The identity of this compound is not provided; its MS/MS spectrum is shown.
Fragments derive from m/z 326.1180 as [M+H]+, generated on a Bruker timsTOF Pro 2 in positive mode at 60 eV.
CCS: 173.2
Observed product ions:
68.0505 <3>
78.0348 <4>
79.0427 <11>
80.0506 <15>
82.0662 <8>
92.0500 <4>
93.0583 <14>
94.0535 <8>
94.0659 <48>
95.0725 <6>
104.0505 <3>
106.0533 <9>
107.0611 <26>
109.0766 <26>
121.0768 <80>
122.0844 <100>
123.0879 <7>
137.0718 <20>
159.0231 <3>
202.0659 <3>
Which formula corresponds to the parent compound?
C14H19N3O4S
Resolved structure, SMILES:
n1cc(S(=O)(=O)N2C3CCC2C(C(=O)O)C3)ccc1N(C)C
